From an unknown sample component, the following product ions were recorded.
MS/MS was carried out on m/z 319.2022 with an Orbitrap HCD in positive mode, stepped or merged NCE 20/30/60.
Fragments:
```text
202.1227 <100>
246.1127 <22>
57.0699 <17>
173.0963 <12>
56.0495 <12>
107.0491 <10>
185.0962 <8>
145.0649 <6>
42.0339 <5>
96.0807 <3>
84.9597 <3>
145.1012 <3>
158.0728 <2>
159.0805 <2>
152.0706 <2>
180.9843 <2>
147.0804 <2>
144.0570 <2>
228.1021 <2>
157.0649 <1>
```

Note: [M+H]+ assumed; M = 319.2022 - 1.0073 = 318.1949 Da.
Got 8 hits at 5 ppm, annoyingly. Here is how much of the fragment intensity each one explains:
C18H26N2O3 +1.8 ppm, 97%
C16H28F2N2S +2.5 ppm, 28%
C8H24F2N8O3 +3.1 ppm, 78%
Highest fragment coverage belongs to C18H26N2O3, which deviates by +1.8 ppm and has RDBE 7.
Observed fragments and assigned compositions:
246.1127 C14H16NO3+, loss of C4H11N
202.1227 C13H16NO+, loss of C5H11NO2
185.0962 C13H13O+, loss of C5H14N2O2
173.0963 C12H13O+, loss of C6H14N2O2
145.0649 C10H9O+, loss of C8H18N2O2
107.0491 C7H7O+, loss of C11H20N2O2
57.0699 C4H9+, loss of C14H18N2O3; butyl cation
56.0495 C3H6N+, loss of C15H21NO3
42.0339 C2H4N+, loss of C16H23NO3
Rough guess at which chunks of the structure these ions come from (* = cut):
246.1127 *OC(=O)N1CCC2(CC1)CC(*)c1ccccc1O2
57.0699 *C(C)(C)C
Compound: C1CC2(CCN1C(=O)OC(C)(C)C)CC(N)c1ccccc1O2; Formula: C18H26N2O3
